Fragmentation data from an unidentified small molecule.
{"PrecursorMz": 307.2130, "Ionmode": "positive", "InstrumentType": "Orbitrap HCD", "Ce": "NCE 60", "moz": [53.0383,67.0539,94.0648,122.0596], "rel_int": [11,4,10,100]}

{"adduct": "[M+H]+", "formula": "C16H26N4O2", "name": "N-TERT-BUTYL-4-[(6-METHOXYPYRIDIN-3-YL)METHYL]PIPERAZINE-1-CARBOXAMIDE", "smiles": "COc1ccc(CN2CCN(C(=O)NC(C)(C)C)CC2)cn1"}
